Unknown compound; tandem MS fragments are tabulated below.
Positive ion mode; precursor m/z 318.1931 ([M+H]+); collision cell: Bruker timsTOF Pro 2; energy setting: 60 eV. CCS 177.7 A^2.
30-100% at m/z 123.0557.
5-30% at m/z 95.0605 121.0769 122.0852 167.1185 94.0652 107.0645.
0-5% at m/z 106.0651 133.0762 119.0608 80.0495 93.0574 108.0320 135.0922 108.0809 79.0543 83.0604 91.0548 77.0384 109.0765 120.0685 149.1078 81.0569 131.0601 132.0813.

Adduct [M+H]+ -> M = 318.1931 - 1.0073 = 317.1858 Da
formula_candidates=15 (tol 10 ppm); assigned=C16H23N5O2; error=+2.0 ppm; rdbe=8
Key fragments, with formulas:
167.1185 C9H15N2O+, loss of C7H9N3O
123.0557 C6H7N2O+, loss of C10H17N3O
122.0852 C7H10N2+, loss of C9H14N3O2
121.0769 C7H9N2+, loss of C9H15N3O2
95.0605 C5H7N2+, loss of C11H17N3O2
Proposed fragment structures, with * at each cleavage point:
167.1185 *C1CCCOC1c1ccnn1C
123.0557 *C(=O)c1cc(CC)n[nH]1
95.0605 *c1cc(CC)n[nH]1
Verdict: CCc1cc(C(=O)NCC2CCCOC2c2ccnn2C)[nH]n1 (formula C16H23N5O2).
